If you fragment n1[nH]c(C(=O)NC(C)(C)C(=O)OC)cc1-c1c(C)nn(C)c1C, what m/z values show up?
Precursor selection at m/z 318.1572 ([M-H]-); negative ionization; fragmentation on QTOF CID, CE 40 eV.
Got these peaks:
134.073 : 220 C7H8N3-
160.075 : 105
175.099 : 988 C9H11N4-
185.069 : 53
186.092 : 84
199.098 : 59
200.095 : 590 C10H10N5-
201.114 : 585
217.109 : 488
242.142 : 388 C13H16N5-
244.119 : 49 C12H14N5O-
258.137 : 999 C13H16N5O-
268.121 : 287 C14H14N5O-
271.107 : 249
286.133 : 77 C14H16N5O2-
